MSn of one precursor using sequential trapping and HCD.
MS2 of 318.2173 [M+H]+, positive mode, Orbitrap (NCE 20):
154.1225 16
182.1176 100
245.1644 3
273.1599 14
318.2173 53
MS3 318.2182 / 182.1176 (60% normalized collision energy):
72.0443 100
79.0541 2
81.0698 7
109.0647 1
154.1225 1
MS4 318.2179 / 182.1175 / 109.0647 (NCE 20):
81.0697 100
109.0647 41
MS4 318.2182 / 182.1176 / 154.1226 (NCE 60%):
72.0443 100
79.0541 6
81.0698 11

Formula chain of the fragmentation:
C18H28N3O2+, minus C8H12N2 gives C10H16NO2+, minus C3H7NO gives C7H9O+
C18H28N3O2+, minus C8H12N2 gives C10H16NO2+, minus CO gives C9H16NO+
1. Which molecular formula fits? C18H27N3O2
2. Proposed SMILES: CC(C)c1cncc(NC(=O)C2CCC(C(=O)N(C)C)CC2)c1
